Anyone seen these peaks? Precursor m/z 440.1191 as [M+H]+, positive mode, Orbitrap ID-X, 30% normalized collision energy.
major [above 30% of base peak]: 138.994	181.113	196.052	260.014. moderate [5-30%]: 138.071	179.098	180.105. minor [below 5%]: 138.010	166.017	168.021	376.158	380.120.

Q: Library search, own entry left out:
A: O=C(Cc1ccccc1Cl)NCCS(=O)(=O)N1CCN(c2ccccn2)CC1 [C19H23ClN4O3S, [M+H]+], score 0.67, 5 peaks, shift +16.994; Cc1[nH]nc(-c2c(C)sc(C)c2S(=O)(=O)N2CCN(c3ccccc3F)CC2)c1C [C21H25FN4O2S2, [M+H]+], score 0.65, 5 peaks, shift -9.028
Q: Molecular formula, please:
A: C20H23ClFN3O3S
Q: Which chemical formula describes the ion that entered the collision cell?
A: C20H24ClFN3O3S+
Q: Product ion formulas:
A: 181.113 C10H14FN2+; 138.994 C7H4ClO+; 138.071 C8H9FN+
Q: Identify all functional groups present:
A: amide; aniline nitrogen; sulfonamide; benzene ring; piperazine; aryl fluoride; aryl chloride
Q: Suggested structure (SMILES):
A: O=C(NCCCS(=O)(=O)N1CCN(c2ccc(F)cc2)CC1)c1ccc(Cl)cc1
